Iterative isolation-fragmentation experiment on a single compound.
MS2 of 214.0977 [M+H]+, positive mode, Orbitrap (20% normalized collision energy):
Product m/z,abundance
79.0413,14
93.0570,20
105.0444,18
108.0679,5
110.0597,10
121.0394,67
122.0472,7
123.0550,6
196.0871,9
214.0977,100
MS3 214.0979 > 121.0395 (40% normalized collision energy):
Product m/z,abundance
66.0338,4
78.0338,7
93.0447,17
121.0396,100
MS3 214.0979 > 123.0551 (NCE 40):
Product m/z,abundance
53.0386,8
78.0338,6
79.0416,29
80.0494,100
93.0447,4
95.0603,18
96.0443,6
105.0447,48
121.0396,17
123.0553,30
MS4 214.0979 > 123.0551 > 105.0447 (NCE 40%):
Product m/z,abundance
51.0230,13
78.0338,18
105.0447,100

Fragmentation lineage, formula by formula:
C12H12N3O+ -(C6H7N)-> C6H5N2O+
C12H12N3O+ -(C6H5N)-> C6H7N2O+ -(H2O)-> C6H5N2+
Formula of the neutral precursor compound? C12H11N3O
Molecule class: Pyridines and derivatives / Pyridinecarboxylic acids and derivatives
Annotated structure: n1ccc(C(=O)NNc2ccccc2)cc1
